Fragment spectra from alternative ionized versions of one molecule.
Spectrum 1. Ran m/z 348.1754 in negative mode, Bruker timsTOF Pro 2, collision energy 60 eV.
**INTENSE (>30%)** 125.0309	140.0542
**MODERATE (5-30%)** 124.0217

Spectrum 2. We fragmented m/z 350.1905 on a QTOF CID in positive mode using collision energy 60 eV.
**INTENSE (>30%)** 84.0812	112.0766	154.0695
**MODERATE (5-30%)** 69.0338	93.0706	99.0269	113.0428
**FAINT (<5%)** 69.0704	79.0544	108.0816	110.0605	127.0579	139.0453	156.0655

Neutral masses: 349.1827 from 348.1754 as [M-H]-; 349.1832 from 350.1905 as [M+H]+.
Composition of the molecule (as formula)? C18H27N3O2S. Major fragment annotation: from the [M-H]- precursor, 140.0542 C7H10NS-, 125.0309 C6H7NS-, 124.0217 C6H6NS-. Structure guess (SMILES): C1CC1C(=O)N1CCCC(C(=O)NCc2nc(C(C)(C)C)cs2)C1.
